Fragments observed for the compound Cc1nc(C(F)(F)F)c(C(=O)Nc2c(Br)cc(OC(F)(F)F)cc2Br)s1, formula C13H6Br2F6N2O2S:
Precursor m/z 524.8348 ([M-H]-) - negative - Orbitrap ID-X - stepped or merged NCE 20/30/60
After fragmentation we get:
124.9675 -> I=100.0, 165.9943 -> I=67.0, 78.9186 -> I=53.3, 357.8320 -> I=13.0, 524.8332 -> I=11.0, 291.8410 -> I=6.5, 84.9904 -> I=3.3
